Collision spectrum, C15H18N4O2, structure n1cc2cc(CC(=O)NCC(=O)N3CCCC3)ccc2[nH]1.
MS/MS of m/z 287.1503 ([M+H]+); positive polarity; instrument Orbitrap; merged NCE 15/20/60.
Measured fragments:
72.0806	100	C4H10N+
84.0805	2	C5H10N+
129.1021	19	C6H13N2O+
131.0603	49	C8H7N2+
159.0552	13	C9H7N2O+
188.0818	6	C10H10N3O+
216.0768	8	C11H10N3O2+
287.1503	9	C15H19N4O2+
